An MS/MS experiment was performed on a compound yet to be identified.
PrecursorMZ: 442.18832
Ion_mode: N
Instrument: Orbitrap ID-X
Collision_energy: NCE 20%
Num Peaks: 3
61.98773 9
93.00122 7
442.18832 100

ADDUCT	[M-H]-
FORMULA	C25H25N5O3
SMILES	COc1ccccc1N1CCN(C(=O)c2c[nH]c3c(c(C)nn3-c3ccccc3)c2=O)CC1
